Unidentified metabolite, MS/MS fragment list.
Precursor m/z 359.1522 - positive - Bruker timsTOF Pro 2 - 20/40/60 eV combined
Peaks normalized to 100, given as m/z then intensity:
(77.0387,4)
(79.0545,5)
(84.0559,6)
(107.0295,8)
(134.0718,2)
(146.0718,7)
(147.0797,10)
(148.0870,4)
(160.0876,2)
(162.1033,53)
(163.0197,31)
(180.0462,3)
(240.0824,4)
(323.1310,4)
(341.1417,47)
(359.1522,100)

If [M+H]+ is correct, the neutral compound is 359.1522 - 1.0073 = 358.1449 Da.
Formula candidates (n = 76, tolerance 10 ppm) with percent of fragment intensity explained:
C11H19FN10OS +0.3 ppm, 98%
C18H19FN4O3 +2.2 ppm, 98%
C16H24FN2O4P -2.4 ppm, 98%
C13H20ClFN8O +4.6 ppm, 98%
C12H20FN8O2P +5.1 ppm, 100%
C18H19FN4O3 and C12H20FN8O2P tie on the fragments. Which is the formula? C18H19FN4O3 (+2.2 ppm, RDBE 11).
Main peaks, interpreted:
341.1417 C18H18FN4O2+, loss of water (H2O)
163.0197 C9H4FO2+, loss of C9H16N4O
146.0718 C8H8N3+, loss of C10H12FNO3
107.0295 C7H4F+, loss of C11H16N4O3
84.0559 C3H6N3+, loss of C15H14FNO3
Putative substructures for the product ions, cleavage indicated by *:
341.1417 *C1CC(c2nncn2C)CC1CNC(=O)c1cc2cccc(F)c2o1
163.0197 *C(=O)c1cc2cccc(F)c2o1
146.0718 *C1CC(c2nncn2C)CC1*
84.0559 *c1nncn1C
Final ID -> Cn1cnnc1C1CC(O)C(CNC(=O)c2cc3cccc(F)c3o2)C1 | C18H19FN4O3
